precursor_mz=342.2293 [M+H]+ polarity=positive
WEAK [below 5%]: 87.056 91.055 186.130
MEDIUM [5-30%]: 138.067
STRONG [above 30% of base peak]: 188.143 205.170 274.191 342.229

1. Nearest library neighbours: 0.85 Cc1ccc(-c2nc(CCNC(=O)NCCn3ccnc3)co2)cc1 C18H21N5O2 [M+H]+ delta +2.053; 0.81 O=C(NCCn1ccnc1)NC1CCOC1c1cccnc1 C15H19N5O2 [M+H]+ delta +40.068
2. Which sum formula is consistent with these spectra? C19H27N5O
3. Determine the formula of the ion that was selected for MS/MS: C19H28N5O+
4. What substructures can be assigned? tertiary amine; urea; benzene ring; piperidine; imidazole
5. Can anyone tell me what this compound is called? 1-(1-benzyl-2-methylpiperidin-4-yl)-3-[2-(1H-imidazol-1-yl)ethyl]urea
6. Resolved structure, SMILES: CC1CC(NC(=O)NCCn2ccnc2)CCN1Cc1ccccc1
7. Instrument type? Bruker timsTOF Pro 2
8. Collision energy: 20 eV
9. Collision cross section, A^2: 176.8
